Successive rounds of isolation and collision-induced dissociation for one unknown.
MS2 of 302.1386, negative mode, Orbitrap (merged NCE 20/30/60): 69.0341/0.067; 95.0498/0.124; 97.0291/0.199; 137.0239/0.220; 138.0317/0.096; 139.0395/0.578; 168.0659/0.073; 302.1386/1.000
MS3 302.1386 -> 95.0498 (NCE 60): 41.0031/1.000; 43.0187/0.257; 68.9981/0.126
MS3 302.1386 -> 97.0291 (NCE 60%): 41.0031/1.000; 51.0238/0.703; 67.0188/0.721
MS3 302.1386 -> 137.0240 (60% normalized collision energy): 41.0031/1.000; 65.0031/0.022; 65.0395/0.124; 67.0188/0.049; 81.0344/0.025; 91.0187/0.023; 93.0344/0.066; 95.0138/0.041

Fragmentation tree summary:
C17H20NO4- -(C11H13NO3)-> C6H7O-
C17H20NO4- -(C10H15NO)-> C7H5O3-
Question: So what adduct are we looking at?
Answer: [M-H]-
Question: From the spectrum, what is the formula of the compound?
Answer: C17H21NO4
Question: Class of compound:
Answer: Benzene and substituted derivatives / Phenethylamines
Question: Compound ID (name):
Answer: fenoterol
Question: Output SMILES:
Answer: CC(Cc1ccc(O)cc1)NCC(O)c1cc(O)cc(O)c1
